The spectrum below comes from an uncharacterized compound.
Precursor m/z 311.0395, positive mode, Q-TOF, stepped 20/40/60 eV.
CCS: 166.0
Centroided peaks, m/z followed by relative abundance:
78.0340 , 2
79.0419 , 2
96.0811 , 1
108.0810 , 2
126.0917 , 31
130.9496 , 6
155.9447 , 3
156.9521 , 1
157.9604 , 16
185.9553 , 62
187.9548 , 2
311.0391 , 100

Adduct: [M+H]+
Neutral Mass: 310.0317
Precursor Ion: C13H16BrN2O2+
Fragments: 185.9553 C6H5BrNO+, 157.9604 C5H5BrN+, 126.0917 C7H12NO+
Formula: C13H15BrN2O2
Rdbe: 7
Groups: amide, pyridine, morpholine, aryl bromide
Smiles: O1CCN(C(=O)c2cncc(Br)c2)C2CCCC12
